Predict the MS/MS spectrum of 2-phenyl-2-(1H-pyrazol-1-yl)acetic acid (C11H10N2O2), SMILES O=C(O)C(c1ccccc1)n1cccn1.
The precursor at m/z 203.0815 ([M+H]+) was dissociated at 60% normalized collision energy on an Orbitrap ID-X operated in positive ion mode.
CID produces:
Intense: 79.0538 [C6H7+] / 69.0443 [C3H5N2+]
Moderate: 95.0488 / 107.0488 [C7H7O+]
Faint: 105.0444 / 77.0382 [C6H5+]
